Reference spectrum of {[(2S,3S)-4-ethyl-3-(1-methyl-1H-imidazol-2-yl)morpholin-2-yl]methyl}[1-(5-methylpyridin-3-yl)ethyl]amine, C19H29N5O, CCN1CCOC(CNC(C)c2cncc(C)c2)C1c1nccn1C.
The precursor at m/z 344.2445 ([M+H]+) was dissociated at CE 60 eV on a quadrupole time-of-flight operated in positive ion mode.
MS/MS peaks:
strong (>30%): 120.0811 [C8H10N+] 121.0887 [C8H11N+]
medium (5-30%): 84.0807 [C5H10N+] 93.0572 [C6H7N+] 114.0920 [C6H12NO+] 125.0709 [C6H9N2O+] 126.0920 [C7H12NO+] 149.1080 [C9H13N2+]
Collision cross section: 183.0
